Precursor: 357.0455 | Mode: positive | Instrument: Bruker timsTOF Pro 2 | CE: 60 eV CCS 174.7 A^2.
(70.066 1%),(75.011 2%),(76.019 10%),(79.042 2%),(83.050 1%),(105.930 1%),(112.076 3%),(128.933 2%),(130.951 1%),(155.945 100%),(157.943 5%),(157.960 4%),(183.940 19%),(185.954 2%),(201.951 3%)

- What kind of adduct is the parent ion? [M+H]+
- Formula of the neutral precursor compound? C14H17BrN2O4
- Main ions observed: 183.940 C6H3BrNO+, 157.960 C5H5BrN+, 155.945 C5H3BrN+, 112.076 C6H10NO+, 76.019 C5H2N+
- Give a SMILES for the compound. c1(C(=O)N(CCC(=O)O)CC2CCCO2)cncc(Br)c1
